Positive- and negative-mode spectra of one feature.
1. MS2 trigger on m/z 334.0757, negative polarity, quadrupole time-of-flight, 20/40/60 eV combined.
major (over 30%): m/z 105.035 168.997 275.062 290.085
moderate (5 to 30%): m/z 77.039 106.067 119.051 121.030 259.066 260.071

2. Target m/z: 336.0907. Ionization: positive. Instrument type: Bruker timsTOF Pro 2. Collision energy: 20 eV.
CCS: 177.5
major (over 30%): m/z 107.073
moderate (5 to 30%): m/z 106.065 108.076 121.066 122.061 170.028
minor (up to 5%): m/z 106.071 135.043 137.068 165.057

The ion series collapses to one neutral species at 335.0830 from 334.0757 as [M-H]-, 335.0834 from 336.0907 as [M+H]+.
Question: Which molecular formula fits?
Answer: C16H17NO5S
Question: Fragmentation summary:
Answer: from the [M+H]+ precursor, 170.028 C7H8NO2S+; 135.043 C8H7O2+; 121.066 C8H9O+; 107.073 C7H9N+; 106.065 C7H8N+
Question: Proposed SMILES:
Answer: COc1ccc(CC(=O)O)cc1S(=O)(=O)Nc1cccc(C)c1
